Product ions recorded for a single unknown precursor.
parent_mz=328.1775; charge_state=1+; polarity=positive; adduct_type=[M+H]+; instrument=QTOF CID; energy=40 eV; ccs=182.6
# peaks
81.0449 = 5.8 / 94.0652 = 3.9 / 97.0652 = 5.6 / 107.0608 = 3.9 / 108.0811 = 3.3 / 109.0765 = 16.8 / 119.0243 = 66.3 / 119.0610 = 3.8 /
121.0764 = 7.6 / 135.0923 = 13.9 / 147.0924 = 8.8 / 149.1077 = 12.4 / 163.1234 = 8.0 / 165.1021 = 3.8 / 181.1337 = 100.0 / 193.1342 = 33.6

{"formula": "C17H21N5O2", "smiles": "c1cnn(CC)c1C1OCCCC1CNC(=O)c1c[nH]c(C#N)c1"}
